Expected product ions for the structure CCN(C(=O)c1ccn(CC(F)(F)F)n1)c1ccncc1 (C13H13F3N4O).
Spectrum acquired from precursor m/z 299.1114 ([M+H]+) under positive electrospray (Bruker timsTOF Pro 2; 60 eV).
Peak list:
79.0299(56)
80.0374(78) [C4H4N2+]
102.0154(43)
106.0403(938) [C5H4N3+]
129.0261(44) [C5H3F2N2+]
156.0372(240)
176.0434(999) [C6H5F3N3+]
177.0362(121)
Collision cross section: 163.3
